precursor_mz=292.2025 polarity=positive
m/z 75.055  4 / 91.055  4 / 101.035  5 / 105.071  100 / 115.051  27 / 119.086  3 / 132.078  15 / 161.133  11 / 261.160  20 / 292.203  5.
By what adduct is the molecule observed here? [M+H]+. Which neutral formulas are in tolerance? C9H25N9S (-0.5 ppm), C16H25N3O2 (+1.9 ppm), C13H26FN3O3 (-2.0 ppm), C11H26ClN7 (+4.8 ppm), C9H22FN9O (+7.2 ppm); 8 CHNOPSFCl formulas within 10 ppm. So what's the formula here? C16H25N3O2. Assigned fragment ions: 261.160 C15H21N2O2+, 161.133 C12H17+, 132.078 C4H10N3O2+, 119.086 C9H11+, 115.051 C4H7N2O2+, 105.071 C8H9+, 101.035 C3H5N2O2+, 75.055 C2H7N2O+. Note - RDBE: 6. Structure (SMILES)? CCC(NCC(=O)NC(=O)NC)C(C)(C)c1ccccc1. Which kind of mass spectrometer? Bruker timsTOF Pro 2. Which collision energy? 20 eV. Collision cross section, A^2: 171.4.
